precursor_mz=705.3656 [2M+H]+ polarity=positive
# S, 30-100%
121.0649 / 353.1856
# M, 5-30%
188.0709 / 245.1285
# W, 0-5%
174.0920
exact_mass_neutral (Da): 352.1787. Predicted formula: C21H24N2O3. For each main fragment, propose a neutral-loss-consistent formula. 353.1856 C21H25N2O3+; 245.1285 C14H17N2O2+; 121.0649 C8H9O+. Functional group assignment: amide; lactam; methoxy; benzene ring. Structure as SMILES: CCN(Cc1ccc(OC)cc1)C(=O)c1cccc(N2CCCC2=O)c1. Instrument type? Bruker timsTOF Pro 2. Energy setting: 40 eV. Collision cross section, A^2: 266.1.
